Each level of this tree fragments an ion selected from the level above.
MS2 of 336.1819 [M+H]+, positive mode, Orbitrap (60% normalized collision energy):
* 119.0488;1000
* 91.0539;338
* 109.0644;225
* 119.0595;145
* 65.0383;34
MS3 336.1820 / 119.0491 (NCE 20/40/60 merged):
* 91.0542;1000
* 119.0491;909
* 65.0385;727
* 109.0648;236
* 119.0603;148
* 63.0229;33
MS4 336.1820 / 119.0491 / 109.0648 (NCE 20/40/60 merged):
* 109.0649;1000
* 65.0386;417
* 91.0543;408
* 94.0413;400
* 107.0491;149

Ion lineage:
C19H22N5O+, minus C11H15N5 gives C8H7O+
1. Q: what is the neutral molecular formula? C19H21N5O
2. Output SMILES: Cc1ccc(C(=O)N2CCC(Nc3ncnn4cccc34)CC2)cc1
